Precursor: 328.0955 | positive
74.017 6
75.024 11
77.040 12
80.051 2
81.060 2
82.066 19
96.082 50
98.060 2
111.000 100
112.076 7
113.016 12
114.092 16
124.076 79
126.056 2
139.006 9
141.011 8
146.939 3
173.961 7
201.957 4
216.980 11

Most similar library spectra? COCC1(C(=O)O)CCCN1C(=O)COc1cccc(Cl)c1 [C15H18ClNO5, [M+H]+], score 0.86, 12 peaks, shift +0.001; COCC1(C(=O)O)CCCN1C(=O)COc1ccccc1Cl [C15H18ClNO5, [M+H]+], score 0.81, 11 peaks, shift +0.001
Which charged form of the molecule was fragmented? [M+H]+
Formula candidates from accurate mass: C15H18ClNO5 (+2.7 ppm), C11H22NO6PS (-7.1 ppm), C15H19FNO2PS (+7.4 ppm); 65 CHNOPSFCl formulas within 10 ppm
Give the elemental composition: C15H18ClNO5
Best-matching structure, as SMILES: COCC1(C(=O)O)CCCN1C(=O)COc1ccc(Cl)cc1
MS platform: Bruker timsTOF Pro 2
Energy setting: 60 eV
CCS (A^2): 173.8
